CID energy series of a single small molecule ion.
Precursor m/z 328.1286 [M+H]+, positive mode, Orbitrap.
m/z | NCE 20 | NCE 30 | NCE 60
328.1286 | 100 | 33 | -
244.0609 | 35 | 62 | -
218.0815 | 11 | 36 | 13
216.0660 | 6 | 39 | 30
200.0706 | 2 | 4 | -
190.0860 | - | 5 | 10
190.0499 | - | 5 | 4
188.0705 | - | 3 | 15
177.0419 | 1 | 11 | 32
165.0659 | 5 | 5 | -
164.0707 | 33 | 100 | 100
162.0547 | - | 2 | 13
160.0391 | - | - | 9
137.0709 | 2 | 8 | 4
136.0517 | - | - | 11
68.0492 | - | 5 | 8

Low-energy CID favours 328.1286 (C17H18N3O4+), whereas high-energy CID favours 164.0707 (C9H10NO2+).
FRAGMENTS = 218.0815 C12H12NO3+, 216.0660 C12H10NO3+, 188.0705 C11H10NO2+, 177.0419 C9H7NO3+, 164.0707 C9H10NO2+, 162.0547 C9H8NO2+
FORMULA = C17H17N3O4
SMILES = O=C1CC(c2nc(C3CC3)no2)CN1c1ccc2c(c1)OCCO2
NAME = 4-(3-cyclopropyl-1,2,4-oxadiazol-5-yl)-1-(2,3-dihydro-1,4-benzodioxin-6-yl)pyrrolidin-2-one
